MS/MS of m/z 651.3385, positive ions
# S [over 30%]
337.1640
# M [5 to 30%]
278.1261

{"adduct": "[2M+Na]+", "neutral_mass": "314.1743", "formula": "C17H22N4O2", "smiles": "c1ccccc1-n1ccc(CN2CCCC(O)(CC(N)=O)C2)n1", "instrument": "Bruker timsTOF Pro 2", "collision_energy": "40 eV", "ccs": "234.3"}
